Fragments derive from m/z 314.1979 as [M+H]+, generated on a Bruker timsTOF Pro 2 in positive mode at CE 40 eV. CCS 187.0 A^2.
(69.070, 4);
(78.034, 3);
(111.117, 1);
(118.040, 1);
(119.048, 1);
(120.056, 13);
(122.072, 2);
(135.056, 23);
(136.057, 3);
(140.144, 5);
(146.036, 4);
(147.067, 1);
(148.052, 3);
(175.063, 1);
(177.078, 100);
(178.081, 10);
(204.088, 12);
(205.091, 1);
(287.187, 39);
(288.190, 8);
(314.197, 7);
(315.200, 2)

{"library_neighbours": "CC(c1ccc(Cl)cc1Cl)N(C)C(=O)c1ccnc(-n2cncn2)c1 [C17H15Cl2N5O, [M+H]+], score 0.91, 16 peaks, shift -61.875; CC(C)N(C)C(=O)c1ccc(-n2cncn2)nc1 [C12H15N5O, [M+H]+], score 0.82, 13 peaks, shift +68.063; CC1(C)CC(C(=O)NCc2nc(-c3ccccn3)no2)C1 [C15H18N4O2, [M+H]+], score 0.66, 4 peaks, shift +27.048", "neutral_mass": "313.1903", "candidate_formulas": "C17H23N5O (+1.2 ppm), C16H27NO5 (+5.4 ppm), C11H28ClN5O3 (+8.2 ppm), C14H27N5OS (-9.6 ppm), C17H28FNOS (+9.8 ppm); 18 CHNOPSFCl formulas within 10 ppm", "formula": "C17H23N5O", "precursor_ion": "C17H24N5O+", "fragments": "204.088 C9H10N5O+, 140.144 C9H18N+, 135.056 C7H7N2O+, 69.070 C5H9+", "groups": "amide; pyridine; long alkyl chain", "smiles": "CN(C(=O)c1ccnc(-n2cncn2)c1)C1CCCCCCC1"}
